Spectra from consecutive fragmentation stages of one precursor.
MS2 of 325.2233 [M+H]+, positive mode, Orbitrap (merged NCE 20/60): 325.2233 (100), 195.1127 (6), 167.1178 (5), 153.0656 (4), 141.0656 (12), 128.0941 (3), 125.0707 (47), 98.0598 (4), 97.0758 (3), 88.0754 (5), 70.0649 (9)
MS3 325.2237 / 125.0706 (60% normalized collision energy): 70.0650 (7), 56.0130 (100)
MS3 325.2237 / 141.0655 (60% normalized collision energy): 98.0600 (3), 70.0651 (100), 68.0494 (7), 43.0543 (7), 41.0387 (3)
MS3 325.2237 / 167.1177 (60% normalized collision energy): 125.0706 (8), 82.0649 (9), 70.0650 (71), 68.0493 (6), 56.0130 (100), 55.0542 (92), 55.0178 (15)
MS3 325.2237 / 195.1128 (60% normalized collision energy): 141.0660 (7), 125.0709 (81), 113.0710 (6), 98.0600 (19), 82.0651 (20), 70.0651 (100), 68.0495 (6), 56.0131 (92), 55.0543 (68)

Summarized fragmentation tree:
C16H29N4O3+, minus C10H20N2O2 gives C6H9N2O+
C16H29N4O3+, minus C10H20N2O gives C6H9N2O2+
C16H29N4O3+, minus C7H14N2O2 gives C9H15N2O+
C16H29N4O3+, minus C6H14N2O gives C10H15N2O2+
FORMULA: C16H28N4O3
SMILES: C1(=O)N(CCCCN2CCN(CCO)CC2)C(=O)C2CCCN12
NAME: 2-{4-[4-(2-hydroxyethyl)-1-piperazinyl]butyl}tetrahydro-1H-pyrrolo[1,2-c]imidazole-1,3(2H)-dione
